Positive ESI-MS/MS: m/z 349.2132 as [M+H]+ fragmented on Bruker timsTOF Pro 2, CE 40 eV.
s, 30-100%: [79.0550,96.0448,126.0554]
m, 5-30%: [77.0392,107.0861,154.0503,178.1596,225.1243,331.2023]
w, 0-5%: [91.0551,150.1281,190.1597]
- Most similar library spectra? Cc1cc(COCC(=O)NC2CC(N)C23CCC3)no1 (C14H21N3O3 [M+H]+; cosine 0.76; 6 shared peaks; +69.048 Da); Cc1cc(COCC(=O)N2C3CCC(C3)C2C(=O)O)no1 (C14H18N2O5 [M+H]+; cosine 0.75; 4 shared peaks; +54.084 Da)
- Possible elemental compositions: C12H28N8O2S (+0.9 ppm), C19H28N2O4 (+2.9 ppm), C14H29ClN6O2 (+5.4 ppm); 31 CHNOPSFCl formulas within 10 ppm
- Formula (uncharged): C19H28N2O4
- SMILES: Cc1cc(COCC(=O)N2CC(C)(C)OC3(CC4CCC3C4)C2)no1
